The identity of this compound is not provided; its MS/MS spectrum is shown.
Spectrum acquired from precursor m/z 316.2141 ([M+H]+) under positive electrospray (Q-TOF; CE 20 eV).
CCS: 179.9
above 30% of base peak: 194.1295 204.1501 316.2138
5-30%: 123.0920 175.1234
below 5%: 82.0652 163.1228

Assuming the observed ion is [M+H]+, M is 316.2141 - 1.0073 = 315.2068 Da.
Exam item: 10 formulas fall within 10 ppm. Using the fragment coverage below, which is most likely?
C14H26FN5O2 -0.7 ppm, 74%
C15H30N3O2P -2.3 ppm, 72%
C17H25N5O +2.9 ppm, 98%
Taking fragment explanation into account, C17H25N5O ranks highest (+2.9 ppm; RDBE 8).
Main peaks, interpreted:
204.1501 C12H18N3+, loss of C5H8N2O
194.1295 C10H16N3O+, loss of C7H10N2
175.1234 C11H15N2+, loss of C6H11N3O
123.0920 C7H11N2+, loss of C10H15N3O
Fragment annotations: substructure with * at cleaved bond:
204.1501 *CN1CCCC1c1nc2c([nH]1)CCCC2
194.1295 *C1CCCN1Cc1noc(CCC)n1
175.1234 *CCCC(*)c1nc2c([nH]1)CCCC2
123.0920 *c1nc2c([nH]1)CCCC2
The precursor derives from 2-{1-[(5-propyl-1,2,4-oxadiazol-3-yl)methyl]pyrrolidin-2-yl}-4,5,6,7-tetrahydro-1H-1,3-benzodiazole (C17H25N5O), SMILES CCCc1nc(CN2CCCC2c2nc3c([nH]2)CCCC3)no1.
